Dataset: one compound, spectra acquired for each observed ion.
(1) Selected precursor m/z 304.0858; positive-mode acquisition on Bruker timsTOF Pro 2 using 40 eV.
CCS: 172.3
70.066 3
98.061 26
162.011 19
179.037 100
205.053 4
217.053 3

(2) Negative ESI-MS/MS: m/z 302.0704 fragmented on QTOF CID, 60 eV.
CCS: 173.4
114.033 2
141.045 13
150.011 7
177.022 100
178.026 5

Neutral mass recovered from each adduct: 303.0785 from 304.0858 as [M+H]+, 303.0777 from 302.0704 as [M-H]-.
FORMULA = C15H14ClN3O2
FRAGMENTS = from the [M+H]+ precursor, 205.053 C11H10ClN2+, 179.037 C9H8ClN2+, 162.011 C9H5ClN+, 98.061 C5H8NO+
SMILES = O=C1CCCC(C(=O)Nc2ccc3ccc(Cl)cc3n2)N1
